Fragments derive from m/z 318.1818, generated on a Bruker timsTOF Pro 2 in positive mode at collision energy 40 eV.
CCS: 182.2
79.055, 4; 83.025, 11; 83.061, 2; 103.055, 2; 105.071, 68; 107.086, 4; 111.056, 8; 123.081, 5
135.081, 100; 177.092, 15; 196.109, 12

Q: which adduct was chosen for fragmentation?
[M+H]+
Molecular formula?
C17H23N3O3
Which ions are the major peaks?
196.109 C9H14N3O2+, 177.092 C11H13O2+, 135.081 C9H11O+, 105.071 C8H9+, 83.025 C3H3N2O+
Fragment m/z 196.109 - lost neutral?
C8H10O
Structure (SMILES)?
Cc1ccc(C)c(OCCC(=O)N(C)C(C)c2nc(C)no2)c1
